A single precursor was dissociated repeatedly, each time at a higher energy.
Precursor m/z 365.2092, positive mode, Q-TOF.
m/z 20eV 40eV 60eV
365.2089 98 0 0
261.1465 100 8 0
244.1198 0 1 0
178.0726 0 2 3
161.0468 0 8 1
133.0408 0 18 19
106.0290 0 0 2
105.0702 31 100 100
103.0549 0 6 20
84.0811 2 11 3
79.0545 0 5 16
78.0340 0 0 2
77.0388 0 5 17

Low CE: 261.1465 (C12H17N6O+) most intense. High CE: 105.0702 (C8H9+) most intense.
Which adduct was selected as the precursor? [M+H]+. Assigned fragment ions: 261.1465 C12H17N6O+; 105.0702 C8H9+; 103.0549 C8H7+; 84.0811 C5H10N+; 79.0545 C6H7+; 77.0388 C6H5+. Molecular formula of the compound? C20H24N6O. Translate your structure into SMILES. CC(c1ccccc1)N1CCC(NC(=O)c2cnc3c(c2)nnn3C)CC1.
